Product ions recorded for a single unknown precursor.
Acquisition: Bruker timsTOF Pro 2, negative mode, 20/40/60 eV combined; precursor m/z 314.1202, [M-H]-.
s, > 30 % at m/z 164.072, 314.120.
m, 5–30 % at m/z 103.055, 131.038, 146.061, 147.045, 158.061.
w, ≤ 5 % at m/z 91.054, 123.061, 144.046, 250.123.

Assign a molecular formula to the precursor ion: C18H17FNO3-
m/z 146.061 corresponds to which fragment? C9H8NO-
Formula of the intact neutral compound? C18H18FNO3
Substructure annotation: carboxylic acid, amide, benzene ring, aryl fluoride
SMILES: CC(C(=O)NC(Cc1ccccc1)C(=O)O)c1ccccc1F
